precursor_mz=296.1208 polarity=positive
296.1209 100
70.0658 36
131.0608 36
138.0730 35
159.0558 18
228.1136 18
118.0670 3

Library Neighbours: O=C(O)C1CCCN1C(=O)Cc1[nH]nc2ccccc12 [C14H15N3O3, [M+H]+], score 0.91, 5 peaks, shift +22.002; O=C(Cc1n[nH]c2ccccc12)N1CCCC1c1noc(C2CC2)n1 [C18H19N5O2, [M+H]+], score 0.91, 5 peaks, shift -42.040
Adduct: [M+H]+
Formula: C14H15F2N3O2
Fragments: 228.1136 C13H14N3O+, 159.0558 C9H7N2O+, 138.0730 C5H10F2NO+, 131.0608 C8H7N2+, 70.0658 C4H8N+
Groups: amide, benzene ring, pyrrolidine, pyrazole
Smiles: O=C(Cc1n[nH]c2ccccc12)N1CCC(OC(F)F)C1
Name: 1-[(3S)-3-(difluoromethoxy)pyrrolidin-1-yl]-2-(1H-indazol-3-yl)ethan-1-one
Instrument: Bruker timsTOF Pro 2
Collision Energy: 20 eV
Ccs: 166.7
